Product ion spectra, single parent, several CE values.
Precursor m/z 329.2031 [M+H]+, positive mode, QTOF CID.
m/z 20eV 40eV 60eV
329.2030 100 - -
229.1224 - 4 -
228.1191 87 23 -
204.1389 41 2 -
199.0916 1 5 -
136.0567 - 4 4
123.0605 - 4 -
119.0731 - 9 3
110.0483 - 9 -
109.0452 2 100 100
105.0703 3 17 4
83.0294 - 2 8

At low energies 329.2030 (C20H26FN2O+) dominates the spectrum; 109.0452 (C7H6F+) does so at high energies.
Fragments	228.1191 C15H15FN+; 204.1389 C13H18NO+; 109.0452 C7H6F+; 105.0703 C8H9+
Formula	C20H25FN2O
Smiles	OC1CCN(Cc2ccc(CNCc3ccccc3F)cc2)CC1
